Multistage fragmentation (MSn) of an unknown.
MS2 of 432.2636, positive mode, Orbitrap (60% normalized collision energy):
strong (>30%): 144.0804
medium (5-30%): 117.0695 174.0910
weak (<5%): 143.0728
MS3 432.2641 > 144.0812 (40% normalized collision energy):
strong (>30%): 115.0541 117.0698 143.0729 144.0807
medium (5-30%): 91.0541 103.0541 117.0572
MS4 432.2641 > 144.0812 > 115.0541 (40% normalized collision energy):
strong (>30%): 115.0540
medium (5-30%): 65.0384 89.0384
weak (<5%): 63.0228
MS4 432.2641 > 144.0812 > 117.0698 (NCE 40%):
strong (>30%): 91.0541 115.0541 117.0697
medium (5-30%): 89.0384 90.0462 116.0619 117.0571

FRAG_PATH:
C27H34N3O2+ -(C17H24N2O2)-> C10H10N+ -(CH3N)-> C9H7+
C27H34N3O2+ -(C17H24N2O2)-> C10H10N+ -(CHN)-> C9H9+
Adduct: [M+H]+
Formula: C27H33N3O2
Smiles: c1cccc2[nH]cc(CCN3C(=O)c4ccccc4CCC3(C)C(=O)NCCC(C)C)c12
